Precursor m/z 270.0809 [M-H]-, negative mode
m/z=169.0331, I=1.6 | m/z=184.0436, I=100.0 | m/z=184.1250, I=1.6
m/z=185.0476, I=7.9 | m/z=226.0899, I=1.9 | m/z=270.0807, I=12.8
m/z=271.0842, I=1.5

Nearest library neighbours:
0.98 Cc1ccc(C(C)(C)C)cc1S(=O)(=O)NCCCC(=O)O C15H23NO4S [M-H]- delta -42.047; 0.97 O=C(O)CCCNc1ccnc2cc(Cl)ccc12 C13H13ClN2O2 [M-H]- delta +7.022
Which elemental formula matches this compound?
C12H17NO4S
Top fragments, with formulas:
184.0436 C8H10NO2S-
Elucidated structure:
Cc1ccc(C)c(S(=O)(=O)NCCCC(=O)O)c1
Exam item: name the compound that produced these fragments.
4-(2,5-dimethylbenzenesulfonamido)butanoic acid
Instrument:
Bruker timsTOF Pro 2
Collision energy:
20 eV
CCS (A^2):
160.6
